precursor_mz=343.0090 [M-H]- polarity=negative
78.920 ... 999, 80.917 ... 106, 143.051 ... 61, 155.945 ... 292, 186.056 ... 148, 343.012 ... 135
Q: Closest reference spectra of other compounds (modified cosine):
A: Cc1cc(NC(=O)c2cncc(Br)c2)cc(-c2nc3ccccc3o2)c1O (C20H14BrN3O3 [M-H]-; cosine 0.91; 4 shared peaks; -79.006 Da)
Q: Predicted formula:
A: C16H13BrN2O2
Q: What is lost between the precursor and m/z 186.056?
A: C5H4BrN
Q: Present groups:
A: amide; benzene ring; pyridine; furan; aryl bromide
Q: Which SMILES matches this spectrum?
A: c1ccc2oc(C(C)NC(=O)c3ccncc3Br)cc2c1
Q: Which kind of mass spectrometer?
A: Bruker timsTOF Pro 2
Q: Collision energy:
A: 20 eV
Q: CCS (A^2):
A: 173.2
